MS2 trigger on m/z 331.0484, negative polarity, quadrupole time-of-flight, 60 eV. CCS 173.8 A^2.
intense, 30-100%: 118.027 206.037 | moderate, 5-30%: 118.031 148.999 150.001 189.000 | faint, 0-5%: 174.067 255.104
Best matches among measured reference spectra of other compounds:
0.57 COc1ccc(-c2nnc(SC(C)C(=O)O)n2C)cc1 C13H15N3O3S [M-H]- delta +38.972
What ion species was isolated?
[M-H]-
Write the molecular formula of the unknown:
C12H11F3N4O2S
Putative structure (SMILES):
COc1cccc(-c2nsc(NC(=O)NCC(F)(F)F)n2)c1
